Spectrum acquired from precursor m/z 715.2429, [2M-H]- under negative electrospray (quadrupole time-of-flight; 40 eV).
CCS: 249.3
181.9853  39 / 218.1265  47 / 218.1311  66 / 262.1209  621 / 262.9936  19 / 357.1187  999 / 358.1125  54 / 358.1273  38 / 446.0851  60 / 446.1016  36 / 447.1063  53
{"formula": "C15H17F3N4O3"}
